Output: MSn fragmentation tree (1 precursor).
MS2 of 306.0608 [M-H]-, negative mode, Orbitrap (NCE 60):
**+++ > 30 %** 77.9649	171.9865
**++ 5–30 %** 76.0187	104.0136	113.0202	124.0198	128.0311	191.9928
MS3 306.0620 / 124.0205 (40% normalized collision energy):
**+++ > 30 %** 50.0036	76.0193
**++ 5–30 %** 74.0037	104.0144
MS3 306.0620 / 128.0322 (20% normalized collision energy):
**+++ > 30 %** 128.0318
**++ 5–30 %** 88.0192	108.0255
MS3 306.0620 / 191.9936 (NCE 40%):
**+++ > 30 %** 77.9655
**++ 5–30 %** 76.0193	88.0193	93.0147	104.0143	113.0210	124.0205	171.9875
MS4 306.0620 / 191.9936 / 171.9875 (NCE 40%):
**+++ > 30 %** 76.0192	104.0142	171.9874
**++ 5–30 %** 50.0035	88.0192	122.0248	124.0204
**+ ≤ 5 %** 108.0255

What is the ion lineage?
C12H14F2NO4S-, minus C6H10O2 gives C6H4F2NO2S-, minus FH gives C6H3FNO2S-
Formula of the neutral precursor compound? C12H15F2NO4S
Structure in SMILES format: CCC(C)(CNS(=O)(=O)c1ccc(F)cc1F)C(=O)O
